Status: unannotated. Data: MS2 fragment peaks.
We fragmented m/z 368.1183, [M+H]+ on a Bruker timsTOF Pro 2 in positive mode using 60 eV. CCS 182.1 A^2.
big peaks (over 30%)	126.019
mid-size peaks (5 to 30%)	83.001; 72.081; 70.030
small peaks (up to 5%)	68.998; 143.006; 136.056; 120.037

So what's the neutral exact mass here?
367.1099
Which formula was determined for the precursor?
C17H20ClFN3O3+
Which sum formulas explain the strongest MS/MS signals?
126.019 C5H4NO3+; 72.081 C4H10N+; 70.030 C3H4NO+
What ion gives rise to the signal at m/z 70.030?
C3H4NO+
Proposed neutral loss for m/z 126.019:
C12H16ClFN2
Formula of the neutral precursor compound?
C17H19ClFN3O3
Calculate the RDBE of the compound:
9
Which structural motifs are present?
amide, methoxy, tertiary amine, benzene ring, pyrrolidine, aryl fluoride, aryl chloride
Suggested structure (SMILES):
COc1cc(C(=O)NCC(c2c(F)cccc2Cl)N2CCCC2)on1
Name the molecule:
N-[2-(2-chloro-6-fluorophenyl)-2-(pyrrolidin-1-yl)ethyl]-3-methoxy-1,2-oxazole-5-carboxamide
